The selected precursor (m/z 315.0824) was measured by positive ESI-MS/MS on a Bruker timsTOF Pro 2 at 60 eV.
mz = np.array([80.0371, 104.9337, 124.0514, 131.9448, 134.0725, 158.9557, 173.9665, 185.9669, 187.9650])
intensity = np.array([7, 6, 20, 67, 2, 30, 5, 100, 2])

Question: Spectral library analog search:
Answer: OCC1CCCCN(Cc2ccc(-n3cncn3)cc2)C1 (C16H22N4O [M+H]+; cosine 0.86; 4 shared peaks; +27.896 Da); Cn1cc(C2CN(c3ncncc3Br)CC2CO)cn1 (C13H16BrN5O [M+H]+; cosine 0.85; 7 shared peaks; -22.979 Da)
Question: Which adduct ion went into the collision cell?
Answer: [M+H]+
Question: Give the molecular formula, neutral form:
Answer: C12H19BrN4O
Question: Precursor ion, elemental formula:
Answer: C12H20BrN4O+
Question: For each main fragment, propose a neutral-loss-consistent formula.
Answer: 185.9669 C5H5BrN3+, 158.9557 C4H4BrN2+, 80.0371 C4H4N2+
Question: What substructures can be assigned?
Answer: amide; pyrimidine; aryl bromide
Question: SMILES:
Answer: CCCNC(=O)CN(CCC)c1ncncc1Br
